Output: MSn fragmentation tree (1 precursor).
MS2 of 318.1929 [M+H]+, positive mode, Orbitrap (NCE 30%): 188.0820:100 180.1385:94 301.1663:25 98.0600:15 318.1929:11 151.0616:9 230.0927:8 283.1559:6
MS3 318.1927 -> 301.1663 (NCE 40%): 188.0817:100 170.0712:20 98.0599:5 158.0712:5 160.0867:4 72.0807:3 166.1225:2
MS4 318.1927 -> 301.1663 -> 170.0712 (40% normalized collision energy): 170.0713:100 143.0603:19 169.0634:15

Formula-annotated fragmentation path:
C16H24N5O2+ -(H3N)-> C16H21N4O2+ -(C6H13NO2)-> C10H8N3+
1. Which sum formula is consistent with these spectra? C16H23N5O2
2. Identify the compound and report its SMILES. NC(=O)c1nccnc1N1CCC(CC(=O)N2CCCC2)CC1
